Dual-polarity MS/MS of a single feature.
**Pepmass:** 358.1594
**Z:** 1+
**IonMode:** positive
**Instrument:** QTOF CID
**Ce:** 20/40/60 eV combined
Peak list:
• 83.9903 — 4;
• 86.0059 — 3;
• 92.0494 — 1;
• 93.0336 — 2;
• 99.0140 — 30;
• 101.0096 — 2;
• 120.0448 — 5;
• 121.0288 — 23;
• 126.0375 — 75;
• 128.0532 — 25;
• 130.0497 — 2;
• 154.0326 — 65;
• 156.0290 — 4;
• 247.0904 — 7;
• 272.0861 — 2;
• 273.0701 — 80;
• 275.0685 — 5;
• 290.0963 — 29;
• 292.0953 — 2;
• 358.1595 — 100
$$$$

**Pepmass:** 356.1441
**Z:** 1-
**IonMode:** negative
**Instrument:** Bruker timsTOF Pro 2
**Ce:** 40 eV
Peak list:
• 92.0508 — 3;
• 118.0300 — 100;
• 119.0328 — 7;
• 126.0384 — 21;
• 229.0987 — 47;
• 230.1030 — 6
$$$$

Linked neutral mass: 357.1521 from 358.1594 as [M+H]+; 357.1514 from 356.1441 as [M-H]-
Elemental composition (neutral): C19H23N3O2S. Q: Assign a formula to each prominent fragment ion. from the [M-H]- precursor, 229.0987 C13H13N2O2-, 126.0384 C6H8NS-, 118.0300 C7H4NO-, 92.0508 C6H6N-. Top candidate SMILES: c1(C(=O)Nc2ccc(C(=O)NC3CCCC3)cc2)cnc(CCC)s1.
